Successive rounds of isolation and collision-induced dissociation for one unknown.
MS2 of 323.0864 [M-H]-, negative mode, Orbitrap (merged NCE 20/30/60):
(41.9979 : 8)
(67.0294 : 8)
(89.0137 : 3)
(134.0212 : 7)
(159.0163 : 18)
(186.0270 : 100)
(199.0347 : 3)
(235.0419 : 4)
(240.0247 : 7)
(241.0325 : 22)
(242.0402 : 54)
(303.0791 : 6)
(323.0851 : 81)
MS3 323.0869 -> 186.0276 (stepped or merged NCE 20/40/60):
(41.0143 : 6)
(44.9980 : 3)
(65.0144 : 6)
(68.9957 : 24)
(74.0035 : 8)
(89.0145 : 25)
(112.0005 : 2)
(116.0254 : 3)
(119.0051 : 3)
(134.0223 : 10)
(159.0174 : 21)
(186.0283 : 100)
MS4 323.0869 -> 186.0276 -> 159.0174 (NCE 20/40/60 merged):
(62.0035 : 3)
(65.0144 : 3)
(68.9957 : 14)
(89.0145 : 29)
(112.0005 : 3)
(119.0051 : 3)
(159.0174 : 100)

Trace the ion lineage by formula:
C13H10F3N6O- -(C6H7N3O)-> C7H3F3N3- -(CHN)-> C6H2F3N2-
{"formula": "C13H11F3N6O", "smiles": "O=C(Cn1ccnc1)NCc1nnc2cc(C(F)(F)F)ccn12"}
